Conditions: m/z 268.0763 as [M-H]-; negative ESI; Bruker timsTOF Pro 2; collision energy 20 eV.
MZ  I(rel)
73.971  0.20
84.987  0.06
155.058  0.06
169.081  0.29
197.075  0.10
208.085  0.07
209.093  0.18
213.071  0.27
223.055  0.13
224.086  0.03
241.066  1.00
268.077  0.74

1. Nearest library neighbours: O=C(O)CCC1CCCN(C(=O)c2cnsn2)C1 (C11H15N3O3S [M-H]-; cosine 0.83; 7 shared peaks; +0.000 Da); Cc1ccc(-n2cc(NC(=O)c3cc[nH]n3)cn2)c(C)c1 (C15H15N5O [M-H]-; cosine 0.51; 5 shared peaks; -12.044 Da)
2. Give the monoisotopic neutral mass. 269.0834
3. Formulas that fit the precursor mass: C11H15N3O3S (+0.6 ppm), C19H11NO (-1.8 ppm), C14H11F4N (+3.0 ppm), C6H10F3N7O2 (-4.6 ppm), C9H12FN7S (-8.6 ppm); 28 CHNOPSFCl formulas within 10 ppm
4. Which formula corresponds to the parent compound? C11H15N3O3S
5. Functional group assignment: carboxylic acid; amide; piperidine
6. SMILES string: O=C(O)CCC1CCCCN1C(=O)c1cnsn1
